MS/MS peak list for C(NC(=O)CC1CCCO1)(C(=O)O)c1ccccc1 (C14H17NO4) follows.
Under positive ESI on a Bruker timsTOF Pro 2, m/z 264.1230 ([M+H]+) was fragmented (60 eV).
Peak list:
107.049 19
106.066 23
79.055 100
77.040 59
71.050 37
